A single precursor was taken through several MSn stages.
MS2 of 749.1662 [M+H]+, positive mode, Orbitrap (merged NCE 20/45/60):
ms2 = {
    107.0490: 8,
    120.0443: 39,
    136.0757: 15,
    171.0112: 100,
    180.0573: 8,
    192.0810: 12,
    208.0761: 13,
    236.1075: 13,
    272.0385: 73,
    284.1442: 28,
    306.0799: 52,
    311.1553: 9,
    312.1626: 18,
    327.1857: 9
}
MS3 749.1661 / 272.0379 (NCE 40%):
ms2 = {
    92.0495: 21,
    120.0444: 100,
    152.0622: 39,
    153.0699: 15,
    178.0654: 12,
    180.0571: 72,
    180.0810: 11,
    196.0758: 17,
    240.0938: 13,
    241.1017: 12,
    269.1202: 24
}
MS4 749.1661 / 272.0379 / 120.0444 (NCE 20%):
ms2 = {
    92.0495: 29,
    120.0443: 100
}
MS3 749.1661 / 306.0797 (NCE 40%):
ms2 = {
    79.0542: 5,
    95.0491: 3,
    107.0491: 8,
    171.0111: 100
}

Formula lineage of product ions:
C37H37N2O9S3+, minus C23H27NO6S2 gives C14H10NO3S+
Based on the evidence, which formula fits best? C37H36N2O9S3
Which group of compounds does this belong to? Benzene and substituted derivatives / Phenylmethylamines
What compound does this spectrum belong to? Brillant blue
SMILES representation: CCN(Cc1cccc(S(=O)(=O)[O-])c1)c1ccc(C(=C2C=CC(=[N+](CC)Cc3cccc(S(=O)(=O)O)c3)C=C2)c2ccccc2S(=O)(=O)O)cc1
